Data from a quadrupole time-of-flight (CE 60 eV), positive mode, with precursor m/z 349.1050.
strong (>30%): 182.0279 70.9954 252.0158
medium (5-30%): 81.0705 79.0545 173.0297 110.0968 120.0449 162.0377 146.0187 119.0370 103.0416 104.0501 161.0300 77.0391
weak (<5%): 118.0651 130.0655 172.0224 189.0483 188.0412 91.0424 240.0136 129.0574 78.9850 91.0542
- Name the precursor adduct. [M+H]+
- Write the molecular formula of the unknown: C17H20N2O2S2
- Give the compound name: 7-{[2-(4-methanesulfonylphenyl)-1,3-thiazol-4-yl]methyl}-7-azabicyclo[2.2.1]heptane
- Elucidated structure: CS(=O)(=O)c1ccc(-c2nc(CN3C4CCC3CC4)cs2)cc1
